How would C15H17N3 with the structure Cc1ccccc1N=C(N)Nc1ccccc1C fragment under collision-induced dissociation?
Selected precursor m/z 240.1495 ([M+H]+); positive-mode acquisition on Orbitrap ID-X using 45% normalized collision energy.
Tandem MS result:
HIGH, > 30 %: m/z 106.065 [C7H8N+] / 108.080 [C7H10N+] / 116.049 [C8H6N+] / 133.076 [C8H9N2+]
MID, 5–30 %: m/z 91.054 [C7H7+] / 93.057 [C6H7N+] / 223.123 [C15H15N2+] / 240.150 [C15H18N3+]
LOW, ≤ 5 %: m/z 107.073 [C7H9N+] / 118.065 [C8H8N+] / 208.100 [C14H12N2+]
